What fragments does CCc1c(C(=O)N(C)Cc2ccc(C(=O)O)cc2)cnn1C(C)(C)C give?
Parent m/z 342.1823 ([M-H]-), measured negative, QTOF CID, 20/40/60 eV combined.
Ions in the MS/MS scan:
m/z = 342.181, 242.130, 95.061, 208.146, 122.048, 151.124, 298.193, 150.068
intensity = 1.00, 0.92, 0.33, 0.20, 0.08, 0.04, 0.03, 0.02
Ion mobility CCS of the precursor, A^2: 214.3
